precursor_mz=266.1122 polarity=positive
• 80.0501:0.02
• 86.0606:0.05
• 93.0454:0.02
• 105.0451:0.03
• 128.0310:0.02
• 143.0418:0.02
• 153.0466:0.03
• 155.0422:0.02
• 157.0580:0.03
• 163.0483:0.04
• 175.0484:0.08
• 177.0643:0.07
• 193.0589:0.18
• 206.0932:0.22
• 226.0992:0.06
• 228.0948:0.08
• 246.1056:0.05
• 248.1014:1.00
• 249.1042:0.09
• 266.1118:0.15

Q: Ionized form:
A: [M+H]+
Q: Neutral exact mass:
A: 265.1038
Q: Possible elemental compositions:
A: C11H18F2NO2P (+2.3 ppm), C10H14F3N3O2 (+4.2 ppm), C12H15N3O4 (-5.0 ppm), C8H11N9O2 (+5.1 ppm), C15H17ClFN (+5.9 ppm); 15 CHNOPSFCl formulas within 10 ppm
Q: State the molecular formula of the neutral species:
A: C10H14F3N3O2
Q: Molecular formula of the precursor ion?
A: C10H15F3N3O2+
Q: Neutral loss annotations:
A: H2O (water) to 248.1014
Q: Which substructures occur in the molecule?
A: amide; alcohol; pyrazole; trifluoromethyl
Q: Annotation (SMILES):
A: n1c(C(F)(F)F)c(CCO)cn1CC(=O)NCC
Q: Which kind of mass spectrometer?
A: Bruker timsTOF Pro 2
Q: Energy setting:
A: 20/40/60 eV combined
